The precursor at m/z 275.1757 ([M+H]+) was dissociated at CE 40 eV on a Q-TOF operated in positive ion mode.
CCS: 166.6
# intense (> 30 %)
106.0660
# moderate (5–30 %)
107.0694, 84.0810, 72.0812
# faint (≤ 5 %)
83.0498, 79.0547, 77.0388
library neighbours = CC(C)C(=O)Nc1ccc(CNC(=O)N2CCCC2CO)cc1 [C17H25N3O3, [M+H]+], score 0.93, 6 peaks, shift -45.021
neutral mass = 274.1681
formula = C16H22N2O2
precursor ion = C16H23N2O2+
smiles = O=C(CN(CC1CCOC1)C1CC1)Nc1ccccc1
name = 2-{cyclopropyl[(oxolan-3-yl)methyl]amino}-N-phenylacetamide
